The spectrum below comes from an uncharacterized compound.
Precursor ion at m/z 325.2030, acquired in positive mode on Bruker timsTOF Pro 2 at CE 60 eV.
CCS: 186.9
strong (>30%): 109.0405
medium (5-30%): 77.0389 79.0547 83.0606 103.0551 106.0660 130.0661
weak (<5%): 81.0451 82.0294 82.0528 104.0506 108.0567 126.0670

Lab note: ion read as [M+H]+, so M = 325.2030 - 1.0073 = 324.1957 Da.
How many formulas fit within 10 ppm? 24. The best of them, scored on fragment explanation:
C16H25FN4O2 -1.3 ppm, 93%
C19H24N4O +2.2 ppm, 93%
C17H29N2O2P -2.9 ppm, 91%
C18H29ClN2O -3.4 ppm, 81%
C16H28N4OS -8.2 ppm, 93%
Coverage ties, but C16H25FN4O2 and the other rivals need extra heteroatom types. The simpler C19H24N4O is right (+2.2 ppm; RDBE 10).
What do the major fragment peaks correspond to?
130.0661 C9H8N+, loss of C10H17N3O
109.0405 C5H5N2O+, loss of C14H20N2
106.0660 C7H8N+, loss of C12H17N3O
103.0551 C8H7+, loss of C11H18N4O
83.0606 C4H7N2+, loss of C15H18N2O
79.0547 C6H7+, loss of C13H18N4O
77.0389 C6H5+, loss of C13H20N4O; phenyl
Likely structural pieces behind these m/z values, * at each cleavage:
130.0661 *C(CC#N)c1ccccc1
109.0405 *C(=O)c1cnn(*)c1C
106.0660 *NC(*)c1ccccc1
103.0551 *CC(*)c1ccccc1
Output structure CCC(CC)n1ncc(C(=O)NC(CC#N)c2ccccc2)c1C, formula C19H24N4O.
